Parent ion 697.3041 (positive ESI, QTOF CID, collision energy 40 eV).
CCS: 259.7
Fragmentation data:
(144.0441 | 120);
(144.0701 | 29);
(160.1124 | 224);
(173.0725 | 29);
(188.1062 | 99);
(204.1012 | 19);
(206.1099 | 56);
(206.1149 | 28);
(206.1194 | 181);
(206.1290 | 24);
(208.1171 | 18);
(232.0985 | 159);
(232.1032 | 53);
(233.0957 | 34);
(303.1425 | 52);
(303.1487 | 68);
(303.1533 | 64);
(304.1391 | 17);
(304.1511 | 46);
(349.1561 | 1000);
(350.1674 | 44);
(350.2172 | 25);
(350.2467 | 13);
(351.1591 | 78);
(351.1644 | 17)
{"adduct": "[2M+H]+", "formula": "C21H20N2O3", "groups": "carboxylic acid; amide; benzene ring; indole; piperidine", "smiles": "O=C(c1cc2ccccc2[nH]1)N1CCC(C(=O)O)(c2ccccc2)CC1", "name": "1-(1H-indole-2-carbonyl)-4-phenylpiperidine-4-carboxylic acid"}
